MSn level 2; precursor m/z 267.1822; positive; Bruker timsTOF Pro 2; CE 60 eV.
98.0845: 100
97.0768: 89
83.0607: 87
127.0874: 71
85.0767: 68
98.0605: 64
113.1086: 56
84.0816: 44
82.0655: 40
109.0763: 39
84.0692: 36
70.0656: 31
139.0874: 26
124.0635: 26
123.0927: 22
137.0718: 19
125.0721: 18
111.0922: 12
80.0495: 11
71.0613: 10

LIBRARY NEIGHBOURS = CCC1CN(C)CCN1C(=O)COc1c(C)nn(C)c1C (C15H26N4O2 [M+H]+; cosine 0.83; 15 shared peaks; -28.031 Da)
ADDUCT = [M+H]+
NEUTRAL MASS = 266.1743
FORMULA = C13H22N4O2
RDBE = 5
SMILES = Cc1nn(C)c(C)c1OCC(=O)N1CCNCC1C
